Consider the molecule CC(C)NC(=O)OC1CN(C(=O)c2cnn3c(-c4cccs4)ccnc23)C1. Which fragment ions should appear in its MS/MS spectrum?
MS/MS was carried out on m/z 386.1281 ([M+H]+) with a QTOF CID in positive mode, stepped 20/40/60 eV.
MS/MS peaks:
{228.0241 / 100 | 386.1296 / 30 | 200.0287 / 13 | 173.0178 / 5 | 301.0765 / 4 | 227.0398 / 3 | 160.0975 / 2}
Collision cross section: 193.7
